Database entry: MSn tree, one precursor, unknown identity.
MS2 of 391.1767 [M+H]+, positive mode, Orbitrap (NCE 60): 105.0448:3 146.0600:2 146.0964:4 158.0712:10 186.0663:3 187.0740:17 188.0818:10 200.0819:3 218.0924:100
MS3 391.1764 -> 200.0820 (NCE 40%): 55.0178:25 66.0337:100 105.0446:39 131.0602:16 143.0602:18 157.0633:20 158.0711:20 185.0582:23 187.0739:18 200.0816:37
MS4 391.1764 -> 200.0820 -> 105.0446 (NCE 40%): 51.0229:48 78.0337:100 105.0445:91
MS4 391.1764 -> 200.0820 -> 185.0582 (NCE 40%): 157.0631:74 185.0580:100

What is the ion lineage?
C22H23N4O3+ -(C11H13NO2)-> C11H10N3O+ -(C5H5NO)-> C6H5N2+
C22H23N4O3+ -(C11H13NO2)-> C11H10N3O+ -(CH3)-> C10H7N3O+
Assigned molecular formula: C22H22N4O3. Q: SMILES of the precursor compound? COCc1cc(=O)n(CC(=O)Nc2ccc3c(c2)CCC3)c(-c2ccncc2)n1.
